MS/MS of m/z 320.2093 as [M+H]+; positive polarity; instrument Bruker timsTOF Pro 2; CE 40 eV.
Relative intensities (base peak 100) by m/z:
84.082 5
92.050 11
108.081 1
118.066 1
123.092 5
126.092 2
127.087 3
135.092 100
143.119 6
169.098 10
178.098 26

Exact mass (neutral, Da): 319.2008
Possible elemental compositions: C15H30ClN3O2 (-2.0 ppm), C16H25N5O2 (+3.8 ppm), C16H33NOS2 (+5.2 ppm), C13H29N5O2S (-6.8 ppm), C11H25F4N5O (+7.8 ppm); 12 CHNOPSFCl formulas within 10 ppm
Deduce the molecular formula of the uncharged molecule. C16H25N5O2
Which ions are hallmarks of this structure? 84.082 = tetrahydropyridinium (piperidine type)
Name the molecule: N-{[2-(dimethylamino)pyridin-3-yl]methyl}-3-acetamidopiperidine-1-carboxamide
Any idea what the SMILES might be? CC(=O)NC1CCCN(C(=O)NCc2cccnc2N(C)C)C1
